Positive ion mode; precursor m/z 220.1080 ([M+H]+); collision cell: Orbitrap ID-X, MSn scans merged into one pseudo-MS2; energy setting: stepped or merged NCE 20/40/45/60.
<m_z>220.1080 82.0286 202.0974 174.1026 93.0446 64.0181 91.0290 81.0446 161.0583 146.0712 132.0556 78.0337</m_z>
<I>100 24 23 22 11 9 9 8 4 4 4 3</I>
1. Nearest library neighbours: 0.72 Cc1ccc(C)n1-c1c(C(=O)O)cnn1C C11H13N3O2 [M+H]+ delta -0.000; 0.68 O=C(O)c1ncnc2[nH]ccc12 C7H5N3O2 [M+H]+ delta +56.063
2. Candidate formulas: C11H13N3O2 (-0.2 ppm), C6H14ClN7 (+3.7 ppm)
3. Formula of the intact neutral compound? C11H13N3O2
4. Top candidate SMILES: CC(C)Cc1nnc2c(C(=O)O)cccn12
